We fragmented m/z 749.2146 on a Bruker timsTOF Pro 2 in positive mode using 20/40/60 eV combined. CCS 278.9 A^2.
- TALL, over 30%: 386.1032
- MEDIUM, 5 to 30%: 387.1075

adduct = [2M+Na]+
neutral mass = 363.1132
formula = C19H14FN5O2
